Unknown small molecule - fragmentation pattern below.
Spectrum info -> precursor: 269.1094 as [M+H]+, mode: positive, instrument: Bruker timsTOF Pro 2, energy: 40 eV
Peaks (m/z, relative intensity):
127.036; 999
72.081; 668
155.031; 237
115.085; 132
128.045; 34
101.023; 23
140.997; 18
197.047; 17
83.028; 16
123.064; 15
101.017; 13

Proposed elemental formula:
C13H14F2N2O2
What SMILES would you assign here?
C=C(C)CNC(=O)NC1COc2cc(F)cc(F)c21
